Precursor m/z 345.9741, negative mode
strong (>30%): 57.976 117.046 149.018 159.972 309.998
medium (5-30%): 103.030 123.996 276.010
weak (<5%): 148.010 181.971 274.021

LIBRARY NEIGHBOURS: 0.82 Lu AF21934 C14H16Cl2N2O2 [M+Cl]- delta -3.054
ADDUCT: [M+Cl]-
NEUTRAL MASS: 311.0051
FORMULA: C13H11Cl2N3S
PRECURSOR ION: C13H11Cl3N3S-
SMILES: S=C(NCc1ccncc1)Nc1ccc(Cl)cc1Cl
INSTRUMENT: Orbitrap ID-X, MSn scans merged into one pseudo-MS2
COLLISION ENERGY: NCE 15/20/40/60 merged
